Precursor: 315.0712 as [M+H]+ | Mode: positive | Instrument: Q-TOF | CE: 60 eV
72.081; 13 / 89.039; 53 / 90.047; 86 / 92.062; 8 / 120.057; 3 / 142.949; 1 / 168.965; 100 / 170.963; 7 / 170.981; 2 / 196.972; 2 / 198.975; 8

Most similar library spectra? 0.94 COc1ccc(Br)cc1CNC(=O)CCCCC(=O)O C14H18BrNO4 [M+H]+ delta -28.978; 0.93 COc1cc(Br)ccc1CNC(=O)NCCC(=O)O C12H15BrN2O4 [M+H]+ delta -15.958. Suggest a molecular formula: C13H19BrN2O2. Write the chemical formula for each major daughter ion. 168.965 C7H6Br+; 90.047 C7H6+; 89.039 C7H5+. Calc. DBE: 5. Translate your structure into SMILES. COc1ccc(Br)cc1CNC(=O)C(N)C(C)C.
